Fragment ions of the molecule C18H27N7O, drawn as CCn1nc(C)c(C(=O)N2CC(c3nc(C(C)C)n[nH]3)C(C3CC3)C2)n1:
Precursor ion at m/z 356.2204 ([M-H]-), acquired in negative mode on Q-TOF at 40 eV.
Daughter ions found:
| Peak m/z | Relative [%] | Ion |
| ----- | ----- | ----- |
| 149.0942 | 13.9 |  |
| 174.1018 | 6.6 | C10H12N3- |
| 175.1106 | 27.2 |  |
| 188.1186 | 3.8 | C11H14N3- |
| 190.1360 | 100.0 | C11H16N3- |
| 354.2048 | 9.7 |  |
| 356.2212 | 61.4 | C18H26N7O- |
CCS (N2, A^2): 206.5
